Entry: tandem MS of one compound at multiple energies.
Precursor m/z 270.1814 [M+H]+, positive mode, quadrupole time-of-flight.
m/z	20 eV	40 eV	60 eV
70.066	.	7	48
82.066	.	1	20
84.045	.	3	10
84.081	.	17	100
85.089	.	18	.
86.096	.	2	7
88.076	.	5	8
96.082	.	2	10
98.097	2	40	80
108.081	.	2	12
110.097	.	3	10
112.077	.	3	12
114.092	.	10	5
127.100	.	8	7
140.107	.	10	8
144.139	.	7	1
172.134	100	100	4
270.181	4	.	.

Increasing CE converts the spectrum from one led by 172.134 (C9H18NO2+) to one led by 84.081 (C5H10N+).
Determine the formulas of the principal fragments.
172.134 C9H18NO2+, 112.077 C6H10NO+, 108.081 C7H10N+, 98.097 C6H12N+, 85.089 C5H11N+, 84.081 C5H10N+, 84.045 C4H6NO+, 82.066 C5H8N+
Formula:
C13H23N3O3
Can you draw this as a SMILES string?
CCc1nnc(CN2CC(COC)OC(C)(C)C2)o1
